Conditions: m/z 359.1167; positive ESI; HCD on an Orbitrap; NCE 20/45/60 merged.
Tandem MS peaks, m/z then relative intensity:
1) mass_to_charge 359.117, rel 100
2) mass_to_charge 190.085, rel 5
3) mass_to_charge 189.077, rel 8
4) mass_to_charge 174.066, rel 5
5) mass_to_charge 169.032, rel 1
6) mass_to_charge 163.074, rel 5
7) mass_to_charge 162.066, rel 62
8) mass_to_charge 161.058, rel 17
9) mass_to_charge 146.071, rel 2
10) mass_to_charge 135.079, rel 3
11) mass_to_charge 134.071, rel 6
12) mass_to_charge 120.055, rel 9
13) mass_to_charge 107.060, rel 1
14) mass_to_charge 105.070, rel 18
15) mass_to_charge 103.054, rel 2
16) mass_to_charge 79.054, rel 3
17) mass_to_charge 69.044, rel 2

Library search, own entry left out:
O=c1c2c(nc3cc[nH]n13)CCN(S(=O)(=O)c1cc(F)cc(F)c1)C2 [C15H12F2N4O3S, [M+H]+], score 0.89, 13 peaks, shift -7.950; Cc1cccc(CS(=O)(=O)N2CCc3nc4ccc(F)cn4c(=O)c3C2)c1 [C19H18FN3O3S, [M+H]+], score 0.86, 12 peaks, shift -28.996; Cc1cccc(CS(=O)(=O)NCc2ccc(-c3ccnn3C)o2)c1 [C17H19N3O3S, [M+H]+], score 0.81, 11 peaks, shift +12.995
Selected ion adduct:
[M+H]+
Provide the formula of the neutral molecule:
C17H18N4O3S
What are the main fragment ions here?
162.066 C8H8N3O+; 161.058 C8H7N3O+; 105.070 C8H9+
Functional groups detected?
sulfonamide, benzene ring, pyrazole, pyrimidine
2D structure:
CCc1ccccc1S(=O)(=O)N1CCc2nc3cc[nH]n3c(=O)c2C1
